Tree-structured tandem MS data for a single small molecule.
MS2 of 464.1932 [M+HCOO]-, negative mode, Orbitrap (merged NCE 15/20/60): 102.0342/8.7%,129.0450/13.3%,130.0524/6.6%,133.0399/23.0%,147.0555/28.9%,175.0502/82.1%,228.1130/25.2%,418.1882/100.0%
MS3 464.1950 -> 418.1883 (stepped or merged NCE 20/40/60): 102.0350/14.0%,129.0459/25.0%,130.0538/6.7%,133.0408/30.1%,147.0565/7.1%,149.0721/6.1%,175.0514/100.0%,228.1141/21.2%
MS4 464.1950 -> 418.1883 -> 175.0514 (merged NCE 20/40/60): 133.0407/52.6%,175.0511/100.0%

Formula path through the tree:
C24H26N5O5- -(CH2O2)-> C23H24N5O3- -(C14H17N3O)-> C9H7N2O2-
Best-fit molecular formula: C23H25N5O3
What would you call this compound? N-(4-ACETAMIDOPHENYL)-2-[3-(PIPERIDINE-1-CARBONYL)-1H-INDAZOL-1-YL]ACETAMIDE
Any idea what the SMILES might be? CC(=O)Nc1ccc(NC(=O)Cn2nc(C(=O)N3CCCCC3)c3ccccc32)cc1
